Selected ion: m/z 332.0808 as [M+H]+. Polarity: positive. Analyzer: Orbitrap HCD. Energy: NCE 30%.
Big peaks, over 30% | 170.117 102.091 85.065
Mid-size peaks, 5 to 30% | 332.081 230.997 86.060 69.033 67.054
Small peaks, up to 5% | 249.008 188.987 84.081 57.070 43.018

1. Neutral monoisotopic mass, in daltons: 331.0742
2. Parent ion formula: C15H20Cl2NO3+
3. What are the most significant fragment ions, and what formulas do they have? 170.117 C9H16NO2+, 102.091 C5H12NO+, 86.060 C4H8NO+, 85.065 C5H9O+, 69.033 C4H5O+
4. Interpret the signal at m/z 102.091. C5H12NO+
5. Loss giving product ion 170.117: C6H4Cl2O
6. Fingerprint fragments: 57.070 = butyl cation
7. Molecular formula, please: C15H19Cl2NO3
8. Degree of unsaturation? 6
9. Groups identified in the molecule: amide; benzene ring; aryl chloride
10. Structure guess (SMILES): O=C(CCCOc1ccc(Cl)cc1Cl)NCC1CCCO1
